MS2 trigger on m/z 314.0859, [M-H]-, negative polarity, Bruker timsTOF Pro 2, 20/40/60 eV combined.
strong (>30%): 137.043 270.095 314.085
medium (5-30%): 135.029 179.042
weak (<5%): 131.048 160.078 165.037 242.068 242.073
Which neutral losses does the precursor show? CO2 (carbon dioxide) to 270.095. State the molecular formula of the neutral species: C17H17NO3S. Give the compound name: 3-({[2-(3-methylthiophen-2-yl)cyclopropyl]formamido}methyl)benzoic acid. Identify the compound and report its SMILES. Cc1ccsc1C1CC1C(=O)NCc1cccc(C(=O)O)c1.
